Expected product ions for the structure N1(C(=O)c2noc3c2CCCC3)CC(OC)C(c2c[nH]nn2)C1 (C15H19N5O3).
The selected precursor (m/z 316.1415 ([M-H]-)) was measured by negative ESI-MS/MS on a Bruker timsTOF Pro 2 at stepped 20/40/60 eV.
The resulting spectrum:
+++ [over 30%] at m/z 122.0615 316.1421.
++ [5 to 30%] at m/z 66.0352 108.0571 135.0676 167.0940 288.1471.
+ [up to 5%] at m/z 120.0456.
